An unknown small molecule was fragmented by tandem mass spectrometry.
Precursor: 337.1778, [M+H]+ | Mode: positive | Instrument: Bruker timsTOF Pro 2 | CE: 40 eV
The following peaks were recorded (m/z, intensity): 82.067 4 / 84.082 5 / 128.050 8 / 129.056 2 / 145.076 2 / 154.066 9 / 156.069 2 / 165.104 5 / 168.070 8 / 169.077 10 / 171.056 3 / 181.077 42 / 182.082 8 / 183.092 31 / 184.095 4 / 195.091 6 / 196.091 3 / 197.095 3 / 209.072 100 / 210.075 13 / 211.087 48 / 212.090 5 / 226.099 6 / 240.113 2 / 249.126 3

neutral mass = 336.1699
fragments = 128.050 C9H6N+; 84.082 C5H10N+; 82.067 C5H8N+
formula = C18H20N6O
rdbe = 12
smiles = Cc1c(C(=O)N2CCC(CN)C2)nnn1-c1cccc2ncccc12
